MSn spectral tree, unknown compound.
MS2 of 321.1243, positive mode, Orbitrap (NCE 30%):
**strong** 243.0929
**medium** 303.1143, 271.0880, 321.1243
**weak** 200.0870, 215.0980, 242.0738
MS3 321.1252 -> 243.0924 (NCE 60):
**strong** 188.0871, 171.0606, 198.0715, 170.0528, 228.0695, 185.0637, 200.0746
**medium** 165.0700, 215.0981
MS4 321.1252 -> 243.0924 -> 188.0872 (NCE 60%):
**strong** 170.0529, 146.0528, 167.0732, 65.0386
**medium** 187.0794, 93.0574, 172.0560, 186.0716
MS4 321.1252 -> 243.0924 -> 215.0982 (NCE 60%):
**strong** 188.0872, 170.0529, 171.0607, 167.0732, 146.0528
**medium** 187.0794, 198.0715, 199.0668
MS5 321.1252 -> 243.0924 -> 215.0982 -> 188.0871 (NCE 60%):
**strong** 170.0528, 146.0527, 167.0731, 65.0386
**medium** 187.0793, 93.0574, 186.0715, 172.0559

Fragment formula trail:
C16H18FN2O4+ -(C2H6O3)-> C14H12FN2O+ -(C2HNO)-> C12H11FN+
C16H18FN2O4+ -(C2H6O3)-> C14H12FN2O+ -(CO)-> C13H12FN2+ -(CHN)-> C12H11FN+
Adduct: [M+H]+
Formula: C16H17FN2O4
Smiles: COC(=O)C1C(c2cccc(F)c2)c2c([nH][nH]c2=O)CC1(C)O
